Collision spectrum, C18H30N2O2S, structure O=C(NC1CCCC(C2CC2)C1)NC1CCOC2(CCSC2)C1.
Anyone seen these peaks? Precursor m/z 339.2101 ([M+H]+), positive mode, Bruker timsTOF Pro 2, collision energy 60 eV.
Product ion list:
# intense [30-100%]
105.071 [C8H9+] 97.011 [C5H5S+] 79.055 [C6H7+] 81.071 [C6H9+] 77.040 [C6H5+] 93.071 [C7H9+] 111.028 [C6H7S+] 91.055 [C7H7+]
# moderate [5-30%]
113.043 [C6H9S+] 85.012 [C4H5S+] 74.061 [C3H8NO+] 103.055 94.066 [C6H8N+] 139.059 [C8H11S+] 95.087 [C7H11+] 99.027 [C5H7S+]
Ion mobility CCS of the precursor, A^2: 187.3
